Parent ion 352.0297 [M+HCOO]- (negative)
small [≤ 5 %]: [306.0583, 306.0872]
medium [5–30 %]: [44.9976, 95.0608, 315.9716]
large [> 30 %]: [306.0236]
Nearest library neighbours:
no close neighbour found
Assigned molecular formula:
C13H14BrN3O
Note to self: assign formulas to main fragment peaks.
306.0236 C13H13BrN3O-, 95.0608 C5H7N2-
Functional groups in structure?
amide; benzene ring; pyrazole; aryl bromide
SMILES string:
CCn1cc(C(=O)Nc2ccc(Br)c(C)c2)cn1
Instrument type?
Orbitrap ID-X
Which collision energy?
NCE 20%
